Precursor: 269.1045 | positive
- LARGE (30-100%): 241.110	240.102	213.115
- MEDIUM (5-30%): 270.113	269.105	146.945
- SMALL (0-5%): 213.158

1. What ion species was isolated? [M]+
2. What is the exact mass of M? 269.1052
3. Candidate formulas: C14H17F2NS (+0.3 ppm), C16H15NO3 (-0.5 ppm), C10H16N5O2P (+3.3 ppm); 14 CHNOPSFCl formulas within 5 ppm
4. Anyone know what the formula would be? C16H15NO3
5. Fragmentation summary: 241.110 C15H15NO2+, 240.102 C15H14NO2+, 213.115 C14H15NO+
6. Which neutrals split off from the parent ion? CO (carbon monoxide) to 241.110
7. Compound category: Phenylpropanoids and polyketides > Coumarins and derivatives
8. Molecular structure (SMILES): O=Cc1cc2cc3c4c(c2oc1=O)CCCN4CCC3
9. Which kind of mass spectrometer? Orbitrap ID-X
10. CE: NCE 30%
